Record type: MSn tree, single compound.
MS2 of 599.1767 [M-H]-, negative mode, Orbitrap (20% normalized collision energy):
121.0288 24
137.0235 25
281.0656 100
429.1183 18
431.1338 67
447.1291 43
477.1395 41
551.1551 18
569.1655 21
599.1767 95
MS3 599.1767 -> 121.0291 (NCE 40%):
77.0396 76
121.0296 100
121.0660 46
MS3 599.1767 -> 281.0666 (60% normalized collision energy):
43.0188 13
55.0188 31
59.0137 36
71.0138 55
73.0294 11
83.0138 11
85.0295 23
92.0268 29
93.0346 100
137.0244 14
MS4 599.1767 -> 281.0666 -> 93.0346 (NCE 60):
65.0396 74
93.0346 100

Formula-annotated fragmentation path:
C30H31O13- -(C23H26O11)-> C7H5O2-
C30H31O13- -(C17H18O6)-> C13H13O7- -(C7H8O6)-> C6H5O-
1. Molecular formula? C30H32O13
2. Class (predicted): Prenol lipids
3. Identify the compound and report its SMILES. CC12CC3(O)OC(O1)C1(COC(=O)c4ccccc4)C3CC21OC1OC(COC(=O)c2ccc(O)cc2)C(O)C(O)C1O
4. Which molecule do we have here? mudanpioside C
5. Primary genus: Paeonia
